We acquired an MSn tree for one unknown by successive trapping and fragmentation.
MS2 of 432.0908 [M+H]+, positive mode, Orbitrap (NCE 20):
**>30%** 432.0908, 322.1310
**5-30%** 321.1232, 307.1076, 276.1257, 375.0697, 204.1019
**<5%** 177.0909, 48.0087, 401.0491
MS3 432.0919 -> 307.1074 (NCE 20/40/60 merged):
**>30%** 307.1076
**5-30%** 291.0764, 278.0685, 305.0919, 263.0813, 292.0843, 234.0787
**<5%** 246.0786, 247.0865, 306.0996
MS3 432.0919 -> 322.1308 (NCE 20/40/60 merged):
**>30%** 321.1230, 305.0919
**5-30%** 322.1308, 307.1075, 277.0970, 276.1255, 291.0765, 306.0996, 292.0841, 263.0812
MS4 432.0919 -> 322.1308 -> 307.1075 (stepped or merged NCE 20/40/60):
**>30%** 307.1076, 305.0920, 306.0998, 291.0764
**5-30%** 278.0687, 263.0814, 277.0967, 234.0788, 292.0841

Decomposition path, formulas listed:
C20H23BrN3O3+ -(C2H8BrN)-> C18H15N2O3+
C20H23BrN3O3+ -(CH5BrN)-> C19H18N2O3+ -(CH3)-> C18H15N2O3+
1. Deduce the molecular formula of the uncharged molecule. C20H22BrN3O3
2. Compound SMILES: C1(C)Cc2cc(OC)c(OC)cc2C(c2ccc(Br)cc2)=NN1C(=O)NC
